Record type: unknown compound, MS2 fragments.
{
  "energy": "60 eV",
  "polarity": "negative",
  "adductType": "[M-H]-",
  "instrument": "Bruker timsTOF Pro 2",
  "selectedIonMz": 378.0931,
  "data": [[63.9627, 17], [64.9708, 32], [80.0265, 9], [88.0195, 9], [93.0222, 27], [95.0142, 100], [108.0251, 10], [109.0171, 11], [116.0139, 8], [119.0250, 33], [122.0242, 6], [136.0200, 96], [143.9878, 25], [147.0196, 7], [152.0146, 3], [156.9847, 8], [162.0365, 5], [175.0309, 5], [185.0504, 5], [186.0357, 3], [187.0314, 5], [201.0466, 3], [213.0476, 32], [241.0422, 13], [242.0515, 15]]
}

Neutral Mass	379.1002
Precursor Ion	C17H17FN3O4S-
Formula	C17H18FN3O4S
Smiles	CCN(CC)S(=O)(=O)c1ccc(=O)n(Cc2nc3cc(F)ccc3o2)c1
Name	N,N-diethyl-1-[(5-fluoro-1,3-benzoxazol-2-yl)methyl]-6-oxo-1,6-dihydropyridine-3-sulfonamide
